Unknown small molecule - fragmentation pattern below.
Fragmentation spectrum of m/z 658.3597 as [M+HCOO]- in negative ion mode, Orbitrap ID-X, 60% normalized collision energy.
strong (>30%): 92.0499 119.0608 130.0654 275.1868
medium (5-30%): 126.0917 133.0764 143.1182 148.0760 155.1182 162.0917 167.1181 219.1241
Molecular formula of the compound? C36H47N5O4. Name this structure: indinavir. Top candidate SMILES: CC(C)(C)NC(=O)C1CN(Cc2cccnc2)CCN1CC(O)CC(Cc1ccccc1)C(=O)NC1c2ccccc2CC1O.
